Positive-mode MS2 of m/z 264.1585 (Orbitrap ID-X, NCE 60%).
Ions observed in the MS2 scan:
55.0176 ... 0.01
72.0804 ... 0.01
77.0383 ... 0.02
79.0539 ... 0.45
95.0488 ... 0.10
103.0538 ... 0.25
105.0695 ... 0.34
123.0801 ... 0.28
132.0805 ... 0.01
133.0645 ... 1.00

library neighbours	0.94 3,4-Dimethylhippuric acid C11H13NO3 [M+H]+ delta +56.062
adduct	[M+H]+
neutral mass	263.1521
formula	C15H21NO3
rdbe	6
groups	carboxylic acid, amide, benzene ring
smiles	CCc1ccc(C(=O)N(CCC(=O)O)C(C)C)cc1
